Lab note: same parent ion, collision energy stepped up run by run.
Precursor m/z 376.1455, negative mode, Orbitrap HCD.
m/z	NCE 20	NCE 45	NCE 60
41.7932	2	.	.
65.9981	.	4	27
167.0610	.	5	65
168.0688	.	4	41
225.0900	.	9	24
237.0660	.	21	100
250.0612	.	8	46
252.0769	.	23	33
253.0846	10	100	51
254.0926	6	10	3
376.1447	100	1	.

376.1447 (C22H19FN3O2-) rules the low-energy spectrum, and 237.0660 (C14H9N2O2-) rules the high-energy one.
1. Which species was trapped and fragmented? [M-H]-
2. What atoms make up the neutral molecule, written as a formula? C22H20FN3O2
3. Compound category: Amino acids, peptides, and analogues
4. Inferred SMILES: Cc1[nH]c2ccccc2c1C1=C(NCCc2ccc(F)cc2)C(=O)N(C)C1=O
5. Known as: IM-12
